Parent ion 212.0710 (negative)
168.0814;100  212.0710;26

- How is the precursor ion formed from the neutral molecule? [M-H]-
- Neutral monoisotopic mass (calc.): 213.0790
- Formula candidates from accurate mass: C8H12ClN5 (+0.7 ppm), C8H11F4NO (+2.8 ppm), C13H11NO2 (-3.3 ppm), C6H8FN7O (+3.9 ppm), C5H13ClFN5O (-4.6 ppm); 6 CHNOPSFCl formulas within 5 ppm
- Formula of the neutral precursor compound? C13H11NO2
- Which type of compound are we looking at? Benzoic acids and derivatives
- 2D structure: O=C(O)c1ccccc1Nc1ccccc1
- What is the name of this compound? N-phenylanthranilic acid
- Instrument: Orbitrap ID-X
- Energy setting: NCE 20%
